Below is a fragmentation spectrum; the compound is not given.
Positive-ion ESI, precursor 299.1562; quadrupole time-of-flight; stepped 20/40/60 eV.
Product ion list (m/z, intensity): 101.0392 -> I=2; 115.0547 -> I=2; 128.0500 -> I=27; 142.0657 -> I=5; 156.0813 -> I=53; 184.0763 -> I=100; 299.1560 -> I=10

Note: [M+H]+ assumed; M = 299.1562 - 1.0073 = 298.1489 Da.
The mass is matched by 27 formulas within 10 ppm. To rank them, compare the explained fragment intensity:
C18H19FN2O +2.6 ppm, 100%
C8H17F3N8O +4.0 ppm, 100%
C11H16F2N8 +7.8 ppm, 100%
Fragments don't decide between C18H19FN2O and C11H16F2N8 here. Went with C18H19FN2O (+2.6 ppm, RDBE 10).
So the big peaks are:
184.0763 C12H10NO+, loss of C6H10FN
156.0813 C11H10N+, loss of C7H10FNO
142.0657 C10H8N+, loss of C8H12FNO
128.0500 C9H6N+, loss of C9H14FNO
Parts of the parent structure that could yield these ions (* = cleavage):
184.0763 *C(=O)CCc1ccc2ccccc2n1
156.0813 *CCc1ccc2ccccc2n1
142.0657 *Cc1ccc2ccccc2n1
128.0500 *c1ccc2ccccc2n1
The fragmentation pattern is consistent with O=C(CCc1ccc2ccccc2n1)N1CC2C(CF)C2C1, formula C18H19FN2O.
